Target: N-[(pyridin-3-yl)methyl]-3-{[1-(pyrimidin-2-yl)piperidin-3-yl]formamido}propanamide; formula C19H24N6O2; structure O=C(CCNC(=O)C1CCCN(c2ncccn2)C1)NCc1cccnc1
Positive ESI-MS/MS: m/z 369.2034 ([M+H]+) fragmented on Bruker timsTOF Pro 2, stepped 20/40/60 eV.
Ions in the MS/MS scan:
108.0560=21%; 134.0716=40%; 162.1031=100%;
190.0984=38%; 261.1348=12%; 369.2042=87%
